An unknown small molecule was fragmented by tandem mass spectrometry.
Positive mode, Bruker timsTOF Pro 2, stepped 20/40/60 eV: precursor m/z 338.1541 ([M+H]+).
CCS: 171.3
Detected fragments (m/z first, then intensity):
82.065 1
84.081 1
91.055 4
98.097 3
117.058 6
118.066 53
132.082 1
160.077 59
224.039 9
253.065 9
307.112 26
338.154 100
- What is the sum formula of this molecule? C16H23N3O3S
- Any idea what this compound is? 1-[6-({2-[(methylamino)methyl]pyrrolidin-1-yl}sulfonyl)-2,3-dihydro-1H-indol-1-yl]ethan-1-one
- Molecular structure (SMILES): CNCC1CCCN1S(=O)(=O)c1ccc2c(c1)N(C(C)=O)CC2
